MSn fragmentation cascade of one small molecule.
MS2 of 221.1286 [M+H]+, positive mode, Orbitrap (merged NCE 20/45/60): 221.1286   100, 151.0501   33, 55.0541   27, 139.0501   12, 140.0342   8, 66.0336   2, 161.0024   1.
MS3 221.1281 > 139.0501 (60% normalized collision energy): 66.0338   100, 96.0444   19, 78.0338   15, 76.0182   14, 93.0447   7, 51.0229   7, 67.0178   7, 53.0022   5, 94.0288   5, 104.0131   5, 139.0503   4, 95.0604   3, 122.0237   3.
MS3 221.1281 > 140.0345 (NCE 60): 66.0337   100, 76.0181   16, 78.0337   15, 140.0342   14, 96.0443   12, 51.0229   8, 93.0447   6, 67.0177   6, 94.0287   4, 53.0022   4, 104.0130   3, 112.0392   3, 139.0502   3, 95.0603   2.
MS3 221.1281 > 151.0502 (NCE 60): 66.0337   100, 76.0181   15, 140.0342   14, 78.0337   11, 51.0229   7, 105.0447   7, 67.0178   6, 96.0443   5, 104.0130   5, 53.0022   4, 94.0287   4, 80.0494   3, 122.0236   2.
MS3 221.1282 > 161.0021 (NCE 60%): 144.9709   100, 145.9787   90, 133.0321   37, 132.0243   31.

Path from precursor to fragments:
C12H17N2O2+ -(C6H10)-> C6H7N2O2+
C12H17N2O2+ -(C5H10)-> C7H7N2O2+
FORMULA: C12H16N2O2
SMILES: CC1CCCCN1c1cc(C(=O)O)ccn1
